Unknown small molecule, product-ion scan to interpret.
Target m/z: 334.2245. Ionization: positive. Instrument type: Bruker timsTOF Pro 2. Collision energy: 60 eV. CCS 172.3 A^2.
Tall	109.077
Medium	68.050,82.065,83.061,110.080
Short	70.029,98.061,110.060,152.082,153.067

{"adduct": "[M+H]+", "formula": "C17H27N5O2", "smiles": "Cc1nn(C(C)(C)C)cc1C(C)NC(=O)NCc1c(C)noc1C", "name": "1-[1-(1-tert-butyl-3-methyl-1H-pyrazol-4-yl)ethyl]-3-[(3,5-dimethyl-1,2-oxazol-4-yl)methyl]urea"}
